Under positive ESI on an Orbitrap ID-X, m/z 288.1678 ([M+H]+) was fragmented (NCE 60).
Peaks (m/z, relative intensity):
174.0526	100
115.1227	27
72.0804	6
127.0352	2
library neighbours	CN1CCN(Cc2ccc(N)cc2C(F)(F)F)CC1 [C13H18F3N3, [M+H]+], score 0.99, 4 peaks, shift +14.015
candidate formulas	C8H22FN5O5 (+0.1 ppm), C14H20F3N3 (-1.4 ppm), C11H21N5O4 (+4.1 ppm), C9H18FN9O (-4.6 ppm); 6 CHNOPSFCl formulas within 5 ppm
formula	C14H20F3N3
precursor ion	C14H21F3N3+
fragments	174.0526 C8H7F3N+, 115.1227 C6H15N2+, 72.0804 C4H10N+
smiles	CCN1CCN(Cc2ccc(N)cc2C(F)(F)F)CC1
